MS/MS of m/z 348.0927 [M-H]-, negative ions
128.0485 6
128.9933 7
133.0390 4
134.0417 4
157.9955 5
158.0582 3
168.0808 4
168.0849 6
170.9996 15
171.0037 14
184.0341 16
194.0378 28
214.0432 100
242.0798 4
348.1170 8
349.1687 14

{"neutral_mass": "349.0993", "formula": "C17H17ClFN3O2", "fragments": "194.0378 C10H9ClNO-, 184.0341 C9H8ClFN-, 171.0037 C8H5ClFO-, 134.0417 C8H5FN-, 128.9933 C6H3ClF-", "groups": "urea, benzene ring, pyridine, morpholine, aryl fluoride, aryl chloride", "smiles": "O=C(NCc1ccccn1)N1CCOC(c2ccc(F)c(Cl)c2)C1", "name": "2-(3-chloro-4-fluorophenyl)-N-[(pyridin-2-yl)methyl]morpholine-4-carboxamide", "instrument": "Bruker timsTOF Pro 2", "collision_energy": "stepped 20/40/60 eV", "ccs": "184.1"}
